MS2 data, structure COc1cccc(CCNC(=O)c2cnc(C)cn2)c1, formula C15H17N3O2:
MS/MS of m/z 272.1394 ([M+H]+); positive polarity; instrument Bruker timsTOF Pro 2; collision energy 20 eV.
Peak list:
<mz_values>93.045 105.070 121.040 135.081 138.067 254.130 272.140</mz_values>
<intensity_values>0.04 0.08 0.06 1.00 0.06 0.23 0.14</intensity_values>
